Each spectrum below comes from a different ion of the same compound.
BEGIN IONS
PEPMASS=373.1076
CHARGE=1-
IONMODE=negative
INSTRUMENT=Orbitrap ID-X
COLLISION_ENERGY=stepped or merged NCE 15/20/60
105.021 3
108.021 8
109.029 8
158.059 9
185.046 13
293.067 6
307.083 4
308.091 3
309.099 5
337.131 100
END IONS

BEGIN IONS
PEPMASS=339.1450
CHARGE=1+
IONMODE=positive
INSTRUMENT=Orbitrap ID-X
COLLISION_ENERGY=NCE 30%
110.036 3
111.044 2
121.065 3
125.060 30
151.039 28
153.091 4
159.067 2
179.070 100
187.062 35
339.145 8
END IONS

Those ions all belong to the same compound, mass 338.1382 from 373.1076 as [M+Cl]-; 338.1377 from 339.1450 as [M+H]+.
formula	C18H18N4O3
fragments	from the [M+H]+ precursor, 187.062 C9H7N4O+; 179.070 C10H11O3+; 153.091 C9H13O2+; 151.039 C8H7O3+; 125.060 C7H9O2+
smiles	C(C)Oc1ccc(C(=O)Nc2cccc(-c3ncn[nH]3)c2)cc1OC
